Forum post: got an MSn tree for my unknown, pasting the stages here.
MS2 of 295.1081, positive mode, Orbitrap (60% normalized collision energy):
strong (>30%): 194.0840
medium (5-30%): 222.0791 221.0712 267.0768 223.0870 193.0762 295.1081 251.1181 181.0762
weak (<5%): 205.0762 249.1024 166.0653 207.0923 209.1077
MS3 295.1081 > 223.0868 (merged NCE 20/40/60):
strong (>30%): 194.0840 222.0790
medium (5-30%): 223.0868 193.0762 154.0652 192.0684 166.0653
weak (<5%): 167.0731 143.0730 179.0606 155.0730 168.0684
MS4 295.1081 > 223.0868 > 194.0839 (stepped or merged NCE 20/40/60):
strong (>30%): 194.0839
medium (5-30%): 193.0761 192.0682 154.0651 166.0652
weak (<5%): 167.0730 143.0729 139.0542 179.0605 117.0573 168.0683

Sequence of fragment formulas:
C17H15N2O3+ -(C3H4O2)-> C14H11N2O+ -(CHO)-> C13H10N2+
ADDUCT: [M+H]+
FORMULA: C17H14N2O3
NAME: Rosoxacin
SMILES: CCn1cc(C(=O)O)c(=O)c2ccc(-c3ccncc3)cc21
